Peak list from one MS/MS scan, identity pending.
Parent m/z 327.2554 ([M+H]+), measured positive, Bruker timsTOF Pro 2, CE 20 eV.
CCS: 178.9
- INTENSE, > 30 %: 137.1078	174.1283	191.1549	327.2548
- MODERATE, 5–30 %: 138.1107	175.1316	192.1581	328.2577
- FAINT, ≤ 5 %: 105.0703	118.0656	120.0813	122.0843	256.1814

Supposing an [M+H]+ ion, M works out to 327.2554 - 1.0073 = 326.2481 Da.
7 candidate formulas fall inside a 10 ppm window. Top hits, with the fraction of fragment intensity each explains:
C17H31FN4O -0.2 ppm, 58%
C20H30N4 +3.3 ppm, 84%
C17H34N4S -7.0 ppm, 58%
Most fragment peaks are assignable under C20H30N4, so it is kept (+3.3 ppm, RDBE 8).
Taking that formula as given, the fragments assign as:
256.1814 C16H22N3+, loss of pyrrolidine (C4H9N)
191.1549 C12H19N2+, loss of C8H12N2
174.1283 C12H16N+, loss of C8H15N3
137.1078 C8H13N2+, loss of C12H18N2
120.0813 C8H10N+, loss of C12H21N3
Portions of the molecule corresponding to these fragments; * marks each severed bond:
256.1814 *Cc1ccccc1CNCc1c[nH]nc1C(C)(C)C
191.1549 *NCc1ccccc1CN1CCCC1
174.1283 *Cc1ccccc1CN1CCCC1
137.1078 *Cc1c[nH]nc1C(C)(C)C
Identified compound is [(3-tert-butyl-1H-pyrazol-4-yl)methyl]({2-[(pyrrolidin-1-yl)methyl]phenyl}methyl)amine; C20H30N4; C(c1ccccc1CNCc1c[nH]nc1C(C)(C)C)N1CCCC1
